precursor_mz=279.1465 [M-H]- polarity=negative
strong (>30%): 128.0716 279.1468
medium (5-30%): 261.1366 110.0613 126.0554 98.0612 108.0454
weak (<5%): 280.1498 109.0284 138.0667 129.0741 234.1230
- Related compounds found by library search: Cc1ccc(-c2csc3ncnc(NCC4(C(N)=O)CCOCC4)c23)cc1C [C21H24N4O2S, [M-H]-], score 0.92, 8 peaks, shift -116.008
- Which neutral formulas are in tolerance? C13H20N4O3 (+0.8 ppm), C11H22F2N4S (+1.6 ppm), C13H28O2S2 (+2.5 ppm), C12H25ClN2O3 (-5.7 ppm), C11H17FN8 (-8.0 ppm); 12 CHNOPSFCl formulas within 10 ppm
- What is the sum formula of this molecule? C13H20N4O3
- Assign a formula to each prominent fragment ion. 261.1366 C13H17N4O2-, 128.0716 C6H10NO2-, 110.0613 C6H8NO-
- Candidate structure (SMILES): c1(OCC)cc(NCC2(C(N)=O)CCOCC2)ncn1
- Compound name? 4-{[(6-ethoxypyrimidin-4-yl)amino]methyl}oxane-4-carboxamide
- Which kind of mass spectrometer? Bruker timsTOF Pro 2
- Collision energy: stepped 20/40/60 eV
- CCS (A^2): 169.7
